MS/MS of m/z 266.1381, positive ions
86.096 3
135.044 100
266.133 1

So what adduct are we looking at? [M+H]+. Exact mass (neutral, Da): 265.1314. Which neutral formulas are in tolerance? C9H20ClN5O2 (+1.0 ppm), C8H20N5O3P (+1.7 ppm), C14H19NO4 (-2.2 ppm), C7H16FN7O3 (+3.6 ppm), C7H19N7O2S (-4.8 ppm); 7 CHNOPSFCl formulas within 5 ppm. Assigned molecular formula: C14H19NO4. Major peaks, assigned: 135.044 C8H7O2+. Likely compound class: Amino acids, peptides, and analogues. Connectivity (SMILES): COc1ccc(C(=O)NC(CC(C)C)C(=O)O)cc1. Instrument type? Orbitrap ID-X. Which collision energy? 20% (normalized).
